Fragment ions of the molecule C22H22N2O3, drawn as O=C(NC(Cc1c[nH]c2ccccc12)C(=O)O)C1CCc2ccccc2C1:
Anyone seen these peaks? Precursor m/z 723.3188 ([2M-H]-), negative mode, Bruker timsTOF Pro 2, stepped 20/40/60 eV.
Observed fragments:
174.093 3 C11H12NO-
188.108 4 C12H14NO-
203.082 5 C11H11N2O2-
214.086 2 C13H12NO2-
232.097 11 C13H14NO3-
317.166 5 C21H21N2O-
361.156 100 C22H21N2O3-
